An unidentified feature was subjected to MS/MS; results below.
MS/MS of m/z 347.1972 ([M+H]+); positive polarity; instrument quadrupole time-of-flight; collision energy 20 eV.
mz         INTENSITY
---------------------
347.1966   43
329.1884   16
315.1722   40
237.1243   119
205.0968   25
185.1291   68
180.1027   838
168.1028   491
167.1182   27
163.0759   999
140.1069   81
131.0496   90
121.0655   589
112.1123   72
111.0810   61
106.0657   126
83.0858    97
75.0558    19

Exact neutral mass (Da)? 346.1893. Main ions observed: 237.1243 C12H17N2O3+; 180.1027 C10H14NO2+; 168.1028 C9H14NO2+; 163.0759 C10H11O2+; 131.0496 C9H7O+; 121.0655 C8H9O+; 106.0657 C7H8N+; 83.0858 C6H11+. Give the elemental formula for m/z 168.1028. C9H14NO2+. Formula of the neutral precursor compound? C19H26N2O4. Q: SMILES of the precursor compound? COC(=O)CC(NC(=O)CNC(=O)C1CCCCC1)c1ccccc1. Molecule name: methyl 3-[2-(cyclohexylformamido)acetamido]-3-phenylpropanoate.
